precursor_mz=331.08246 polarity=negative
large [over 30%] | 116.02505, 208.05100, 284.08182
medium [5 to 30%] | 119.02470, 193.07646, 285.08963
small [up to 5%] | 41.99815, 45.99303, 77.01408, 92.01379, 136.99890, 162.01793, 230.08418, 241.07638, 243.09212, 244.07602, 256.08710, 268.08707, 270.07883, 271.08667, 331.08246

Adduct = [M-H]-
Formula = C18H12N4O3
Precursor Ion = C18H11N4O3-
Rdbe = 15
Smiles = O=[N+]([O-])c1ccc(Nc2ccccc2-c2ccccc2)c2nonc12
Name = 10074-G5
Instrument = Orbitrap ID-X
Collision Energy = NCE 30%
